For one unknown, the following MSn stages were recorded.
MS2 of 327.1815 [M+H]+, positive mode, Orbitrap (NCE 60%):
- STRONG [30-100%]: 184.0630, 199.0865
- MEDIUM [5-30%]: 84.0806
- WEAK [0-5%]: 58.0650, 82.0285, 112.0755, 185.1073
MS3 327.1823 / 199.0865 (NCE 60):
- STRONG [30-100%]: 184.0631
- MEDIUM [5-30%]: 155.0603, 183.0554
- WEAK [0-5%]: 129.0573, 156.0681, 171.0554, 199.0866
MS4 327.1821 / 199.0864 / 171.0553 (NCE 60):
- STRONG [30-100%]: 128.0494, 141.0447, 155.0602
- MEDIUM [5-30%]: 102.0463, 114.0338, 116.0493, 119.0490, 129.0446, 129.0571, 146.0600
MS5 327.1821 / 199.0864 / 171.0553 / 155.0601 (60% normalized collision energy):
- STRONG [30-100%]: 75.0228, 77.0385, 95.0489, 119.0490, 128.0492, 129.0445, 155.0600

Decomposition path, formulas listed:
C18H23N4O2+, minus C6H12N2O gives C12H11N2O+, minus C2H4 gives C10H7N2O+, minus O gives C10H7N2+
FORMULA	C18H22N4O2
SMILES	CCc1cc(NC(=O)N2CCCC(C(N)=O)C2)c2ccccc2n1
